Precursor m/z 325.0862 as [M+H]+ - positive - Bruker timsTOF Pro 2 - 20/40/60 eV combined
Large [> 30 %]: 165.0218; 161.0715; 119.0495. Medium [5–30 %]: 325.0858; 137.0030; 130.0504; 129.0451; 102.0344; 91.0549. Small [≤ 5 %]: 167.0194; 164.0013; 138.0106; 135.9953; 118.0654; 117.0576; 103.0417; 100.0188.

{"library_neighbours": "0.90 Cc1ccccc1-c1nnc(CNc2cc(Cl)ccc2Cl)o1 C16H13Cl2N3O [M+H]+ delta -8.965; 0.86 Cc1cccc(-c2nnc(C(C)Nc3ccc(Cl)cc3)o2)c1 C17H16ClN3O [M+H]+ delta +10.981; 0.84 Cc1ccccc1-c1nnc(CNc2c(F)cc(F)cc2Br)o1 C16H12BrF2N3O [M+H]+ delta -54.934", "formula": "C17H13ClN4O", "fragments": "165.0218 C8H6ClN2+, 161.0715 C9H9N2O+, 91.0549 C7H7+", "smiles": "Cc1ccccc1-c1nnc(CNc2ccc(Cl)c(C#N)c2)o1"}
